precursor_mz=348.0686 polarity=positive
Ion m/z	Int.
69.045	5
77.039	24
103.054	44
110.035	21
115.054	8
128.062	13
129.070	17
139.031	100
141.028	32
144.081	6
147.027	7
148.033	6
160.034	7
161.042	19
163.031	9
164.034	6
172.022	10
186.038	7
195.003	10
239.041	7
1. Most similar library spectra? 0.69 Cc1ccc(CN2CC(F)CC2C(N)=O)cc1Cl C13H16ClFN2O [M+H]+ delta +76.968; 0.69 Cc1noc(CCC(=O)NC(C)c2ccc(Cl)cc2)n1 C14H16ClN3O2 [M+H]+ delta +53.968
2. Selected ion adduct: [M+H]+
3. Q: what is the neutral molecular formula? C15H14ClN5OS
4. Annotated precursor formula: C15H15ClN5OS+
5. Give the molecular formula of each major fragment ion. 172.022 C10H6NS+; 139.031 C8H8Cl+; 110.035 C4H4N3O+; 103.054 C8H7+; 77.039 C6H5+
6. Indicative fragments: 77.039 = phenyl
7. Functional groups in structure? amide, benzene ring, thiazole, aryl chloride
8. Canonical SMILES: Cc1cccc(Cc2cnc(NC(=O)c3n[nH]nc3C)s2)c1Cl
9. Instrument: Bruker timsTOF Pro 2
10. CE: 60 eV
11. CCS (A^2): 186.4
